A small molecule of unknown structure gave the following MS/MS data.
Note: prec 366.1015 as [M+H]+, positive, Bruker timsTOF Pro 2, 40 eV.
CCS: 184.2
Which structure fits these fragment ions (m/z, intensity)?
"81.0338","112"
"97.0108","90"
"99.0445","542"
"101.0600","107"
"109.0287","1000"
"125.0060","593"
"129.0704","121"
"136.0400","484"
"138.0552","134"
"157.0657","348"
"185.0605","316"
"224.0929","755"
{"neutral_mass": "365.0933", "precursor_ion": "C17H20NO6S+", "fragments": "224.0929 C11H14NO4+; 136.0400 C7H6NO2+; 125.0060 C6H5OS+; 109.0287 C6H5O2+; 99.0445 C5H7O2+", "formula": "C17H19NO6S", "rdbe": "9", "groups": "amide, benzene ring, furan", "name": "3-[(benzenesulfonyl)methyl]-N-[(1,4-dioxan-2-yl)methyl]furan-2-carboxamide", "smiles": "O=C(NCC1COCCO1)c1occc1CS(=O)(=O)c1ccccc1"}
